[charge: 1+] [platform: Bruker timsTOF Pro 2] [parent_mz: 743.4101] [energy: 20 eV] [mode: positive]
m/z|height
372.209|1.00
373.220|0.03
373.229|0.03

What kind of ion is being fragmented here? [2M+H]+
Suggest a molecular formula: C21H26FN3O2
Parent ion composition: C42H53F2N6O4+
How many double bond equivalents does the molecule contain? 10
